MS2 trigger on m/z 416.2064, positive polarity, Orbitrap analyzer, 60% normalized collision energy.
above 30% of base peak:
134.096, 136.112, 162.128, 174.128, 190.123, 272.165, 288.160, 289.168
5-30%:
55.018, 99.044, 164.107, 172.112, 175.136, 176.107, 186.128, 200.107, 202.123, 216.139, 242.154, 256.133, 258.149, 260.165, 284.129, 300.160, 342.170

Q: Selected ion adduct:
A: [M+H]+
Q: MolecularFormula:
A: C23H29NO6
Q: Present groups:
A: lactone, ketone, methoxy, tertiary amine, pyrrolidine
Q: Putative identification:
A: Protostemotinine
Q: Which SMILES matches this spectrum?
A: COC1=C(C)C(=O)OC12C(=O)C(C)=C1CCCCN3C(C4CC(C)C(=O)O4)CCC132
